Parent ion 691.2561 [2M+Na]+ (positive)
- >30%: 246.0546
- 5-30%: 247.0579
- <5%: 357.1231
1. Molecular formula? C17H19FN2O4
2. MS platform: Bruker timsTOF Pro 2
3. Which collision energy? 60 eV
4. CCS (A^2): 245.9
